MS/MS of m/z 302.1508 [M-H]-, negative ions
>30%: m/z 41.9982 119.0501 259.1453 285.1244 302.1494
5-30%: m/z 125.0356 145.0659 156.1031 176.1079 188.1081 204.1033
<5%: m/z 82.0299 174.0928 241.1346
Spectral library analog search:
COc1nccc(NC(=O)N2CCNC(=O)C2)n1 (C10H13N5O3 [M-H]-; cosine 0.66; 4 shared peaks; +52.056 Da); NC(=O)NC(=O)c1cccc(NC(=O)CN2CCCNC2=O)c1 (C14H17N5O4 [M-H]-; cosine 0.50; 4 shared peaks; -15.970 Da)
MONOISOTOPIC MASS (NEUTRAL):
303.1583
Possible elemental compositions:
C16H21N3O3 (-0.7 ppm), C12H25F3NO2P (+1.9 ppm), C11H22ClN7O (+2.1 ppm), C13H22FN3O4 (-4.5 ppm); 12 CHNOPSFCl formulas within 5 ppm
Molecular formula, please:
C16H21N3O3
Which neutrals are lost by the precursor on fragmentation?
H3N (ammonia) to 285.1244; CHNO (isocyanic acid) to 259.1453
Which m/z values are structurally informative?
41.9982 = cyanate
Can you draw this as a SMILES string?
NC(=O)NC1(C(=O)N2CCC(c3ccc(O)cc3)CC2)CC1
Instrument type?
Orbitrap ID-X, MSn scans merged into one pseudo-MS2
Energy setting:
merged NCE 20/30/40/60
